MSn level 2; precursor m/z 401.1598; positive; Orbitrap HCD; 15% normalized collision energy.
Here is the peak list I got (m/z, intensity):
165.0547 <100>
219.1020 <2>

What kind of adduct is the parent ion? [M+H]+
Q: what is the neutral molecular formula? C22H24O7
What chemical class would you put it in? Organoheterocyclic compounds / Azaphilones
Structure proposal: CC=CC1=CC2=C(CO1)C(=O)C(C)(OC(=O)c1c(C)cc(O)cc1OC)C(O)C2
Which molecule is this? Kasanosin C
